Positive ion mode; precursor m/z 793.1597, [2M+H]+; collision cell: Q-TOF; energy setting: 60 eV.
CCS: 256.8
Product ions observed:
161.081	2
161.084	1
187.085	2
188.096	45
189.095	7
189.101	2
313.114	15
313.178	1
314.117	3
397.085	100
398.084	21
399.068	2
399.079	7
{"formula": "C18H15F3N2O3S", "precursor_ion": "C36H31F6N4O6S2+", "smiles": "Cc1nc(-c2cccc(NS(=O)(=O)c3ccc(C(F)(F)F)cc3)c2)oc1C", "name": "N-[3-(4,5-dimethyl-1,3-oxazol-2-yl)phenyl]-4-(trifluoromethyl)benzene-1-sulfonamide"}
